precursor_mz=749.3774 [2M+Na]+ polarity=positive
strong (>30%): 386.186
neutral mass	363.1947
formula	C22H25N3O2
instrument	Bruker timsTOF Pro 2
collision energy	20 eV
ccs	265.7
